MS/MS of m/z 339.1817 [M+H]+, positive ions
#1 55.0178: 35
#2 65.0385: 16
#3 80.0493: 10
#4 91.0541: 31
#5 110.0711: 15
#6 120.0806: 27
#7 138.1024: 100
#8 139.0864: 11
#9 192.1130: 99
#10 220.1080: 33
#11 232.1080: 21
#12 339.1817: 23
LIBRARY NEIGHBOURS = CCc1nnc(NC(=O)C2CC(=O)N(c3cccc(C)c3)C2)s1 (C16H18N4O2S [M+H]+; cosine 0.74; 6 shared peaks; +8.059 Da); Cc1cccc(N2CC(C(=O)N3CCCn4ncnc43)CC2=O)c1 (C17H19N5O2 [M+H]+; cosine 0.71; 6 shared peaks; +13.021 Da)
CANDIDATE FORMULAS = C19H22N4O2 (+0.4 ppm), C16H26ClF3N2 (+2.3 ppm), C14H25F3N4S (-2.3 ppm), C14H23ClN8 (+3.0 ppm); 21 CHNOPSFCl formulas within 5 ppm
FORMULA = C19H22N4O2
GROUPS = amide, lactam, benzene ring, pyrazole
SMILES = Cc1ccc(N2CC(C(=O)Nc3c4c(nn3C)CCC4)CC2=O)cc1
INSTRUMENT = Orbitrap ID-X, MSn scans merged into one pseudo-MS2
COLLISION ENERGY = stepped or merged NCE 20/30/40/60
